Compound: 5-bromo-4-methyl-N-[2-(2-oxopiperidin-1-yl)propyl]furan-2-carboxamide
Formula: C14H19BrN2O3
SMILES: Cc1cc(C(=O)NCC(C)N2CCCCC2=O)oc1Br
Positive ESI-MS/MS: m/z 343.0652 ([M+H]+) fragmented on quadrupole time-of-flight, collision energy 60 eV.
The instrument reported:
	70.065 (41)
	82.065 (164)
	84.081 (49)
	96.081 (109)
	98.097 (32)
	100.076 (34)
	110.098 (25)
	112.113 (444)
	130.950 (621)
	139.124 (51)
	140.108 (855)
	186.939 (1000)
